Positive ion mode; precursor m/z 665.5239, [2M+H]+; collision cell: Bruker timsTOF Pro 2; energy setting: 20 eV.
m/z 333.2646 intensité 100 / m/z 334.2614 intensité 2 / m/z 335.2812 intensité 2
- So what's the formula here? C19H32N4O
- Can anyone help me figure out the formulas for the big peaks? 333.2646 C19H33N4O+
